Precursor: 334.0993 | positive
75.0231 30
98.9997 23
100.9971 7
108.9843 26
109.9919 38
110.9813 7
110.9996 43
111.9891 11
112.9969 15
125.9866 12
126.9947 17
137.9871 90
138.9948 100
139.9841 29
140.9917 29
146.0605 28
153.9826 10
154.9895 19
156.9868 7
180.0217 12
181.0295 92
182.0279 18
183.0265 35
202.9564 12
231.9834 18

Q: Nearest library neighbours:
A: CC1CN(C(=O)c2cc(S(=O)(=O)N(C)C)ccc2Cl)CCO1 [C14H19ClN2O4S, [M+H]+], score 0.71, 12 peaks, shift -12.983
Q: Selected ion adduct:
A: [M+H]+
Q: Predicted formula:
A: C13H20ClN3O3S
Q: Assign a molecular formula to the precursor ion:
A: C13H21ClN3O3S+
Q: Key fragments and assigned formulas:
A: 146.0605 C9H8NO+, 138.9948 C7H4ClO+, 110.9996 C6H4Cl+, 108.9843 C6H2Cl+, 75.0231 C6H3+
Q: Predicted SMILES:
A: CC(C)N(C)S(=O)(=O)c1ccc(Cl)c(C(=O)NCCN)c1
Q: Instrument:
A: Bruker timsTOF Pro 2
Q: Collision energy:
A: 60 eV
Q: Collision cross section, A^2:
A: 188.5
